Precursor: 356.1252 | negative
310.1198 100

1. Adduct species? [M+HCOO]-
2. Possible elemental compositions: C17H17N3O3 (0.0 ppm), C15H19F2N3S (+0.7 ppm), C14H21ClF3NO (+2.0 ppm); 18 CHNOPSFCl formulas within 5 ppm
3. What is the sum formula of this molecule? C17H17N3O3
4. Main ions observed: 310.1198 C17H16N3O3-
5. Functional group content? amide, benzene ring, pyridine
6. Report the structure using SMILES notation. Cc1cc(C(=O)N2Cc3ccccc3CC2C(N)=O)cc(=O)[nH]1
7. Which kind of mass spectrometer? Orbitrap ID-X
8. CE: 15% (normalized)
